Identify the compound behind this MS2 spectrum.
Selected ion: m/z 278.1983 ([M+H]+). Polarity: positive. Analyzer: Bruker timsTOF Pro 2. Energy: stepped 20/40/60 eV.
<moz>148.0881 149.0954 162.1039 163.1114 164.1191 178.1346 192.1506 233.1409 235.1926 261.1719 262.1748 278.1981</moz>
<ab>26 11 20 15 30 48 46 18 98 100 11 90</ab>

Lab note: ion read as [M+H]+, so M = 278.1983 - 1.0073 = 277.1910 Da.
At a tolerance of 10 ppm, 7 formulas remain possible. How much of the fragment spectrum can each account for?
C11H24FN5O2 -1.4 ppm, 56%
C14H23N5O +2.8 ppm, 97%
C12H28N3O2P -3.2 ppm, 0%
C14H31NS2 +4.4 ppm, 28%
C13H27NO5 +7.6 ppm, 47%
Fragment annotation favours C14H23N5O, with a +2.8 ppm error and RDBE of 6.
Explained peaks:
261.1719 C14H21N4O+, loss of ammonia (H3N)
235.1926 C13H23N4+, loss of isocyanic acid (CHNO)
233.1409 C12H17N4O+, loss of C2H7N
192.1506 C11H18N3+, loss of C3H6N2O
178.1346 C10H16N3+, loss of C4H8N2O
164.1191 C9H14N3+, loss of C5H10N2O
162.1039 C9H12N3+, loss of C5H12N2O
148.0881 C8H10N3+, loss of C6H14N2O
Taken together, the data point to CC(C)(C)c1ccnc(N2CCCN(C(N)=O)CC2)n1 (C14H23N5O).
